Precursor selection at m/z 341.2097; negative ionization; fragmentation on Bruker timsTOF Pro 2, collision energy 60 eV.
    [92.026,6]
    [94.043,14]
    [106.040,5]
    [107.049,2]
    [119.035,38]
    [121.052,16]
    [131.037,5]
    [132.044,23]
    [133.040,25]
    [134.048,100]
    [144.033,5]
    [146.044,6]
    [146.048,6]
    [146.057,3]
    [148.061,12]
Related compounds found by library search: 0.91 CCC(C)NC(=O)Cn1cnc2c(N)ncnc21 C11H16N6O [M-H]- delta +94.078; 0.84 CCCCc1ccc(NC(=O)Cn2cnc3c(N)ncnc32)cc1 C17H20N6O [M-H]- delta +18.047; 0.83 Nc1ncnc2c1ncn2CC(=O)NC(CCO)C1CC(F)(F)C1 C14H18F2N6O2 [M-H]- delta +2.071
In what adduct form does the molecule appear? [M-H]-
Formula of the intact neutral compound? C18H26N6O
What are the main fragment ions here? 146.048 C6H4N5-, 144.033 C6H2N5-, 134.048 C5H4N5-, 131.037 C6H3N4-, 121.052 C5H5N4-, 119.035 C5H3N4-
Which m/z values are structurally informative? 134.048 = deprotonated adenine
How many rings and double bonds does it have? 9
Molecular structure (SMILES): CC1(C)C2CCC(CCNC(=O)Cn3cnc4c(N)ncnc43)C1C2
